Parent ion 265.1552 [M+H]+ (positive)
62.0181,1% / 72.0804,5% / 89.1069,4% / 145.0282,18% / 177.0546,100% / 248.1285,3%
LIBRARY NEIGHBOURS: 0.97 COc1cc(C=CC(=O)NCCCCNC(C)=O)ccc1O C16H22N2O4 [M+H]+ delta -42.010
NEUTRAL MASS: 264.1474
FORMULA: C14H20N2O3
FRAGMENTS: 248.1285 C14H18NO3+, 177.0546 C10H9O3+, 145.0282 C9H5O2+, 89.1069 C4H13N2+, 72.0804 C4H10N+
NEUTRAL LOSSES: H3N (ammonia) to 248.1285; C10H8O3 (a feruloyl unit) to 89.1069
NP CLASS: Alkaloids > Ornithine alkaloids
SMILES: COc1cc(C=CC(=O)NCCCCN)ccc1O
NAME: Feruloylputrescine
MAIN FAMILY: Solanaceae
INSTRUMENT: Orbitrap ID-X
COLLISION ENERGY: NCE 30%
